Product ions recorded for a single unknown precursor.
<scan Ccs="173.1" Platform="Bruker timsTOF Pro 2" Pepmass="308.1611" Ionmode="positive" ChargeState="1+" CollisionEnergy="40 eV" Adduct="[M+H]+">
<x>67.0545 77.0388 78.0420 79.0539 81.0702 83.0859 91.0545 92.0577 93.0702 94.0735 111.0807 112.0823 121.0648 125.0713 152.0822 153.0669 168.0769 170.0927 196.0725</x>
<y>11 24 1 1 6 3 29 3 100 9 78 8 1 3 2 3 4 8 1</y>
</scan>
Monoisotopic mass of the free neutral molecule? 307.1532
Which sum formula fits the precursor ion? C15H22N3O4+
Write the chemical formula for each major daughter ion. 111.0807 C7H11O+; 93.0702 C7H9+; 91.0545 C7H7+; 77.0388 C6H5+; 67.0545 C5H7+
m/z 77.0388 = C6H5+
Assign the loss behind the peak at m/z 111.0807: C8H11N3O3
So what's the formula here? C15H21N3O4
Calculate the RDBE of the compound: 7
Q: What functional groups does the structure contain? amide, piperidine
Identify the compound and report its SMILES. O=C(C1OCC2CCCC21)N1CCC(c2n[nH]c(=O)o2)CC1
